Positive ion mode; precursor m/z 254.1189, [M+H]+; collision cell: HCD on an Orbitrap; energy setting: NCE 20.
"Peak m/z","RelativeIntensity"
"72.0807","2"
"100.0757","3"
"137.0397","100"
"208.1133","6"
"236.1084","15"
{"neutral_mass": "253.1114", "neutral_losses": "H2O (water) to 236.1084, CH2O2 (formic acid (or H2O + CO)) to 208.1133", "formula": "C13H16FNO3", "groups": "carboxylic acid, amide, benzene ring, aryl fluoride", "smiles": "Cc1cc(F)ccc1C(=O)NCC(C)(C)C(=O)O"}
